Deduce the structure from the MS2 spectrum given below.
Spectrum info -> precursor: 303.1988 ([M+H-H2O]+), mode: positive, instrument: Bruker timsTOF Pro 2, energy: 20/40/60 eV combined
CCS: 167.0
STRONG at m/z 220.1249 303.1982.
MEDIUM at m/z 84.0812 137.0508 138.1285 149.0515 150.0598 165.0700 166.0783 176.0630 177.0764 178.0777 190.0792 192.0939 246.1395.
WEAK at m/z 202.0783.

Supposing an [M+H-H2O]+ ion, M works out to 303.1988 + 17.0033 = 320.2021 Da.
My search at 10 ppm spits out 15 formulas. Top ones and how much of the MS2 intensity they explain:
C15H30FN2O2P -2.5 ppm, 26%
C17H25FN4O +2.7 ppm, 94%
C16H30ClFN2O -3.1 ppm, 37%
C12H28N6O2S +8.3 ppm, 75%
Alternative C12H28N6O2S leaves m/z 150.0598 unexplained; C17H25FN4O annotates it as C8H7FN2+.
C17H25FN4O was retained as the molecular formula: +2.7 ppm, RDBE 7, best fragment agreement.
Key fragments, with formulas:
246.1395 C14H17FN3+, loss of C3H7N
220.1249 C12H15FN3+, loss of C5H9N
192.0939 C10H11FN3+, loss of C7H13N
178.0777 C9H9FN3+, loss of C8H15N
176.0630 C9H7FN3+, loss of C8H17N
166.0783 C8H9FN3+, loss of C9H15N
150.0598 C8H7FN2+, loss of C9H17N2
149.0515 C8H6FN2+, loss of C9H18N2
138.1285 C9H16N+, loss of C8H8FN3
Observed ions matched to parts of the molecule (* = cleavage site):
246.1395 *CCN(CC(*)CC)c1nc2ccc(F)cc2n1C
220.1249 *C(CC)CN(*)c1nc2ccc(F)cc2n1C
166.0783 *N(*)c1nc2ccc(F)cc2n1C
150.0598 *c1nc2ccc(F)cc2n1C
The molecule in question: 1-[2-ethyl-4-(6-fluoro-1-methyl-1H-1,3-benzodiazol-2-yl)piperazin-1-yl]propan-2-ol (C17H25FN4O), SMILES N1(c2nc3ccc(F)cc3n2C)CCN(CC(C)O)C(CC)C1.
